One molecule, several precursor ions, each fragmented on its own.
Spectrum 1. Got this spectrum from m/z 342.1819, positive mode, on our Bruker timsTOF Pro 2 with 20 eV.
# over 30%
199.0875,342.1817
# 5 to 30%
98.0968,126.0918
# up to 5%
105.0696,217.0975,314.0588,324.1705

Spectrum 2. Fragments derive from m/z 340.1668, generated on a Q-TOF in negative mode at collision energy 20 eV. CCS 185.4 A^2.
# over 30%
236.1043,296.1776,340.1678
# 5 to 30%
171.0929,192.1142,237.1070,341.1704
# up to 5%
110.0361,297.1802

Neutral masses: 341.1746 from 342.1819 as [M+H]+, 341.1741 from 340.1668 as [M-H]-.
Formula: C19H23N3O3
Fragments: from the [M-H]- precursor, 296.1776 C18H22N3O-, 236.1043 C11H14N3O3-, 192.1142 C10H14N3O-, 171.0929 C11H11N2-
Smiles: CC1CCC(C(=O)O)CN1C(=O)c1ccn(CCc2ccccc2)n1
